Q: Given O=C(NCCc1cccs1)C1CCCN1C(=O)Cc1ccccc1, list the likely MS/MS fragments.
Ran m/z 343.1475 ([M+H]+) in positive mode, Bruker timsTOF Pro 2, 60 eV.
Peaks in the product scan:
Abundant (>30%) at m/z 70.066, 91.055.
Less abundant (5-30%) at m/z 103.055, 115.055.
Low abundance (<5%) at m/z 68.050, 81.070, 111.027, 131.050, 187.039.
CCS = 180.0
